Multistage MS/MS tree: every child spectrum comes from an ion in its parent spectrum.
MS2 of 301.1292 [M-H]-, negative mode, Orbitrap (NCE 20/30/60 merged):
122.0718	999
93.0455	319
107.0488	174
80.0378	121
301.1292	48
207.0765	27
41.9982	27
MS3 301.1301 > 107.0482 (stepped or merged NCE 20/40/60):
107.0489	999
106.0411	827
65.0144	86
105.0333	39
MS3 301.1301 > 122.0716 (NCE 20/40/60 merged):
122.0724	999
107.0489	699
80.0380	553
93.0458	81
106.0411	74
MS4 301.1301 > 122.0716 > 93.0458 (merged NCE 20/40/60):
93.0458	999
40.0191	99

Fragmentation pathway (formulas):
C15H17N4O3- -(C10H12NO3)-> C5H5N3-
C15H17N4O3- -(C9H9NO3)-> C6H8N3- -(CH3N)-> C5H5N2-
Q: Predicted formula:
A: C15H18N4O3
Q: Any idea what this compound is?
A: N-(3,4-DIMETHOXYPHENYL)-1H,4H,5H,6H,7H-IMIDAZO[4,5-C]PYRIDINE-5-CARBOXAMIDE
Q: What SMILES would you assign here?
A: c1c(NC(=O)N2CCc3nc[nH]c3C2)ccc(OC)c1OC
